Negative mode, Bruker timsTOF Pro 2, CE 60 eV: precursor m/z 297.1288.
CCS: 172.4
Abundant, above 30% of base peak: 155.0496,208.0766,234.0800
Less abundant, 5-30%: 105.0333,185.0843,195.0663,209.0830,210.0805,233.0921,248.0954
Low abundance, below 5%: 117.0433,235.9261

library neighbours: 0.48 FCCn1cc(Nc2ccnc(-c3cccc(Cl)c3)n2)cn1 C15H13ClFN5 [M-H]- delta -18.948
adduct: [M-H]-
formula: C15H15FN6
fragments: 248.0954 C14H10N5-; 234.0800 C13H8N5-; 185.0843 C10H9N4-
groups: pyridine, pyrazole, pyrimidine
smiles: Cc1cc(Nc2cnn(CCF)c2)nc(-c2ccccn2)n1
